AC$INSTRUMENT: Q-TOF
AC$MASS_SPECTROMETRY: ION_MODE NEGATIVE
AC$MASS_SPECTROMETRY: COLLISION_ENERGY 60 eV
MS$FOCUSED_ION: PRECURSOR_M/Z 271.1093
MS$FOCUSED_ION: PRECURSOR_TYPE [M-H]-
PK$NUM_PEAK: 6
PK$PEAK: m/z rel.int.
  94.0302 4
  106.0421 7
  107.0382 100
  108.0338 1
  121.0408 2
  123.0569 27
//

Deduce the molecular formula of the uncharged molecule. C15H16N2O3. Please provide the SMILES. COc1cccc(CC(=O)NCc2ncccc2O)c1.
